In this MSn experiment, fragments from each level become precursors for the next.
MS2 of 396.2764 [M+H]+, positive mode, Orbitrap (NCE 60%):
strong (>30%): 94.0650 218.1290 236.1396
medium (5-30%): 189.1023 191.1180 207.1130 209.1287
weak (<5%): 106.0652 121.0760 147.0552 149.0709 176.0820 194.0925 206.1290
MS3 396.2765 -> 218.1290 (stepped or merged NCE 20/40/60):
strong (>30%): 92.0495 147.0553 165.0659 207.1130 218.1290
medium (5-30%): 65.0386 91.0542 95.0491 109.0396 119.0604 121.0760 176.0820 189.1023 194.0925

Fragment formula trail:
C23H34N5O+ -(C11H18N2)-> C12H16N3O+
Q: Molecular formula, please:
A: C23H33N5O
Q: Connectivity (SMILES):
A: N1(C(=O)c2nn(CCC)c3c2CC(NCCc2ccncc2)CC3)CCCCC1
